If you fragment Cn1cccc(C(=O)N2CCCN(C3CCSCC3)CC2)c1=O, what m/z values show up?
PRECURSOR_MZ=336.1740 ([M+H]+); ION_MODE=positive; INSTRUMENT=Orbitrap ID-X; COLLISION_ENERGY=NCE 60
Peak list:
58.995:4 67.054:3 96.044:2 98.096:2 101.042:11 135.055:2 136.039:100 138.055:2 165.066:4 179.082:5 193.097:8
